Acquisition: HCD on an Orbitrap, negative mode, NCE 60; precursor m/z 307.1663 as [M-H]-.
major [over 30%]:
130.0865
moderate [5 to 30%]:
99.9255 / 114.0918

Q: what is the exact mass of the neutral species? 308.1736. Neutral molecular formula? C16H24N2O4. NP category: Amino acids and Peptides > Small peptides > Dipeptides. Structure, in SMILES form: c1ccccc1CC(N)C(O)C(=O)NC(CC(C)C)C(=O)O. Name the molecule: Bestatin. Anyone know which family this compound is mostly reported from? Streptomycetaceae.
